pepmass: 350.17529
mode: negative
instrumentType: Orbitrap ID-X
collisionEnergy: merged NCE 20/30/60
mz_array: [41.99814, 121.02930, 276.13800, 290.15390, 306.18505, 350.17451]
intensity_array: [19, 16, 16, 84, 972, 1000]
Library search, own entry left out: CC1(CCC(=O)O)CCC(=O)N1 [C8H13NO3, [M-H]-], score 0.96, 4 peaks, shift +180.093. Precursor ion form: [M-H]-. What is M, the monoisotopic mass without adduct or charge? 351.1834. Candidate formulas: C22H25NO3 (-2.5 ppm), C16H30ClNO5 (+3.7 ppm), C15H25N7OS (-4.5 ppm), C9H24F3N7O4 (-4.6 ppm); 21 CHNOPSFCl formulas within 5 ppm. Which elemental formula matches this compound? C22H25NO3. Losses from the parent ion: CO2 (carbon dioxide) to 306.18505. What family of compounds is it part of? Tetralins. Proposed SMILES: CC1(C)CCC(C)(C)c2cc(NC(=O)c3ccc(C(=O)O)cc3)ccc21. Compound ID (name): Tamibarotene.
